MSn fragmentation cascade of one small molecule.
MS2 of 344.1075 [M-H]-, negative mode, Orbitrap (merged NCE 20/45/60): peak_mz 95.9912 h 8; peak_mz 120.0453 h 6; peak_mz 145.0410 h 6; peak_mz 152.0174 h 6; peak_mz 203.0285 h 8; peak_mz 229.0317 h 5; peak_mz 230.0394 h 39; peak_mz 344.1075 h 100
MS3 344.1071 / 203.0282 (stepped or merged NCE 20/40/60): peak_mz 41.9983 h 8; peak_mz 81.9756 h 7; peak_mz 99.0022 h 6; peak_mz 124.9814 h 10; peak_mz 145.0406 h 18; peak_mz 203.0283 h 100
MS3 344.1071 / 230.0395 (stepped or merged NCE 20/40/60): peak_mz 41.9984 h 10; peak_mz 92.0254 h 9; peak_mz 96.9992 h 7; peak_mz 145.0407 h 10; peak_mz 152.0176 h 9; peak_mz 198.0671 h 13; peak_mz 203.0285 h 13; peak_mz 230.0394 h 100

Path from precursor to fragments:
C17H18N3O3S-, minus C6H10O2 gives C11H8N3OS-
What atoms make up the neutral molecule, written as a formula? C17H19N3O3S. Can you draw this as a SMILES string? CCOC(=O)CCCSc1ccc(NC(=O)c2ccccc2)nn1.
